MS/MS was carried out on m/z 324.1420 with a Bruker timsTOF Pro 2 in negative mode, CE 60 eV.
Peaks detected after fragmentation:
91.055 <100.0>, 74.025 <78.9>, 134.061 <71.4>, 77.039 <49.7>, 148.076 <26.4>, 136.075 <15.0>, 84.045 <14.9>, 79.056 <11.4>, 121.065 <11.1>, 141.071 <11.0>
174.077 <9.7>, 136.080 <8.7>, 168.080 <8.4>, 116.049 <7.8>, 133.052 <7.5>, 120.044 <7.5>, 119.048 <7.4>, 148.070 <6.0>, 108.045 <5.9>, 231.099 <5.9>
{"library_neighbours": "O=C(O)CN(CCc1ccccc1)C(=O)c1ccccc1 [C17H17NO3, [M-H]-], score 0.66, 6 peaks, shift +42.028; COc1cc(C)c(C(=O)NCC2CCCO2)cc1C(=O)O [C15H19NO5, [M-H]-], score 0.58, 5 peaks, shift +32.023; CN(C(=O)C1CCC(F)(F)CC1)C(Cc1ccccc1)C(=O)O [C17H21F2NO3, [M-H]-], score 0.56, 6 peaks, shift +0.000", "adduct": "[M-H]-", "formula": "C17H21F2NO3", "diagnostic_ions": "74.025 = glycinate", "smiles": "FC1(F)CCC(C(=O)N(CCc2ccccc2)CC(=O)O)CC1"}
